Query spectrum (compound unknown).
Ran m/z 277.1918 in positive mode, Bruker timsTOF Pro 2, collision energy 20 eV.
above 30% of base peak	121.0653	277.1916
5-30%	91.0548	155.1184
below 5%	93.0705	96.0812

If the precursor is [M+H]+, then M = 277.1918 - 1.0073 = 276.1845 Da.
Even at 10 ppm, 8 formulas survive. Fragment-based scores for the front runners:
C9H24N8S +0.2 ppm, 8%
C13H25FN2O3 -1.4 ppm, 6%
C16H24N2O2 +2.7 ppm, 100%
C11H25ClN6 +5.8 ppm, 91%
C9H21FN8O +8.3 ppm, 8%
Going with C16H24N2O2 here - most fragments fit it, +2.7 ppm off, RDBE 6.
Fragment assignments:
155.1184 C8H15N2O+, loss of C8H10O
121.0653 C8H9O+, loss of C8H16N2O
91.0548 C7H7+, loss of C9H18N2O2; benzyl/tropylium
Proposed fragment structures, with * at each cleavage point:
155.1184 *N1CCCC(CC(N)=O)CC1
121.0653 *Cc1ccccc1OC
91.0548 *Cc1ccccc1*
Conclusion: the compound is COc1ccccc1CN1CCCC(CC(N)=O)CC1, formula C16H24N2O2.
